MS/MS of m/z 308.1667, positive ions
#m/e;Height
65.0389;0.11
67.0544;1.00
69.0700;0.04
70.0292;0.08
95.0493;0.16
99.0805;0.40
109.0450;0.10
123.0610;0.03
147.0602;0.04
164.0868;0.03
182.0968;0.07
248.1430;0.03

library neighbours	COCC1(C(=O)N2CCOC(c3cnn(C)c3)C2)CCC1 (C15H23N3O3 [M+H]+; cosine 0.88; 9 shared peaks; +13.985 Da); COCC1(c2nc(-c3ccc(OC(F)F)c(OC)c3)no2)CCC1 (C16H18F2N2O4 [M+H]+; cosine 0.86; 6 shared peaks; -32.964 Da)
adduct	[M+H]+
neutral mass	307.1584
formula	C17H22FNO3
diagnostic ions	109.0450 = fluorobenzyl
smiles	COCC1(C(=O)N2CCOC(c3ccccc3F)C2)CCC1
instrument	Bruker timsTOF Pro 2
collision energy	40 eV
ccs	168.6
